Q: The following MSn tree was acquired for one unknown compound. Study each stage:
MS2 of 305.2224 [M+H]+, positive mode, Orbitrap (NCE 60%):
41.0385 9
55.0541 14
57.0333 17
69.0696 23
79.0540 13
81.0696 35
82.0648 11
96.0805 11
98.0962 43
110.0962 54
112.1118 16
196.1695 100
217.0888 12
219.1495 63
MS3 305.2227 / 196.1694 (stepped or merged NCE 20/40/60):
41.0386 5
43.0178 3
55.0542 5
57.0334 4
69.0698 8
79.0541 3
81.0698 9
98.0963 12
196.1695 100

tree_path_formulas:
C18H29N2O2+, minus C6H7NO gives C12H22NO+
formula: C18H28N2O2
name: 3-methyl-4-({1-[(oxan-3-yl)methyl]piperidin-4-yl}methoxy)pyridine
smiles: Cc1cnccc1OCC1CCN(CC2CCCOC2)CC1
